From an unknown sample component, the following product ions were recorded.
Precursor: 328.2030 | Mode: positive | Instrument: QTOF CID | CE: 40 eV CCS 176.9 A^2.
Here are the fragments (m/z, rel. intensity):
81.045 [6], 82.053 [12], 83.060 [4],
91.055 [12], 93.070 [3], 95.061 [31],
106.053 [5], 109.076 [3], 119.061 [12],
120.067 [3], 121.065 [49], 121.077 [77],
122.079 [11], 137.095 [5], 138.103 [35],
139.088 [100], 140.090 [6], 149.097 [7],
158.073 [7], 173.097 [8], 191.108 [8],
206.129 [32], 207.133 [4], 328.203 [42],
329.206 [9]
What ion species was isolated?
[M+H]+
Provide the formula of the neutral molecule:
C19H25N3O2
Groups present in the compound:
amide, methoxy, benzene ring, imidazole
Annotation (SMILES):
COc1ccccc1CC(C)CC(=O)NC1CCc2nccn2C1
